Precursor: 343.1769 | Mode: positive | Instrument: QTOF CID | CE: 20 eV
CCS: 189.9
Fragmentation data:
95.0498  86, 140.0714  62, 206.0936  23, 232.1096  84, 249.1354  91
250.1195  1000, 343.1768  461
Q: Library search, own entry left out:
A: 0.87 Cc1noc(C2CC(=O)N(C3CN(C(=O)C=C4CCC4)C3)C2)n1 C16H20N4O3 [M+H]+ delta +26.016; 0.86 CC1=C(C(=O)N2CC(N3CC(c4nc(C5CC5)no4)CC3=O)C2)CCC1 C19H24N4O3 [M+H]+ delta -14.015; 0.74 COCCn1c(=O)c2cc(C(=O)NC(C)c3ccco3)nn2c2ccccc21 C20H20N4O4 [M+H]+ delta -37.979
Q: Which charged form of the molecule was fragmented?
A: [M+H]+
Q: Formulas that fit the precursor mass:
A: C18H22N4O3 (+1.3 ppm), C18H30O2S2 (+2.6 ppm), C16H19FN8 (-6.0 ppm), C18H27FO3S (+9.1 ppm), C16H32Cl2O3 (-9.4 ppm); 49 CHNOPSFCl formulas within 10 ppm
Q: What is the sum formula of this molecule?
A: C18H22N4O3
Q: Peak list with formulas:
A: 249.1354 C12H17N4O2+, 232.1096 C12H14N3O2+, 95.0498 C6H7O+
Q: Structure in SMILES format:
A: C(C(=O)N1CC(N2CC(c3nc(C4CC4)no3)CC2=O)C1)=C1CCC1
